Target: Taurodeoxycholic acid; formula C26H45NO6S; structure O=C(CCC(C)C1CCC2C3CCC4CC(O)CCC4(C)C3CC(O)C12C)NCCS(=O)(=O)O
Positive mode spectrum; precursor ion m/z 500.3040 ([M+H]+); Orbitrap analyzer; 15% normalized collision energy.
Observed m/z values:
79.0212 2, 126.0215 10, 161.1323 3, 175.1479 5, 177.1508 8, 201.1626 4, 208.0639 4, 339.2680 5, 464.2832 100, 482.2934 13.
